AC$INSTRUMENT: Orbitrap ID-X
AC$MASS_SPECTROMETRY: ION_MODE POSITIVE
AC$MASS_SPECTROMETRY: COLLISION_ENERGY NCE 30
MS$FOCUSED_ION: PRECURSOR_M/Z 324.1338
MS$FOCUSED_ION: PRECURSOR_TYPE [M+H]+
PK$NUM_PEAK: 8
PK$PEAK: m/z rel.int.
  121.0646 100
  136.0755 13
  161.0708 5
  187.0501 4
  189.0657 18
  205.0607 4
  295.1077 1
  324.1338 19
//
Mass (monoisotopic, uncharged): 323.1270
Formula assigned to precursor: C18H18N3O3+
Can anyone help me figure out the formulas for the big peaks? 189.0657 C10H9N2O2+; 187.0501 C10H7N2O2+; 161.0708 C9H9N2O+; 136.0755 C8H10NO+; 121.0646 C8H9O+
Formula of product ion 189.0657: C10H9N2O2+
Anyone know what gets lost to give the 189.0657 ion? C8H9NO
Are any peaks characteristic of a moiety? 121.0646 = methoxybenzyl
Neutral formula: C18H17N3O3
How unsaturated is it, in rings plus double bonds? 12
Functional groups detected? amide, methoxy, benzene ring, pyridine, pyrimidine
Proposed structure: COc1ccc(CNC(=O)c2cnc3ccc(C)cn3c2=O)cc1
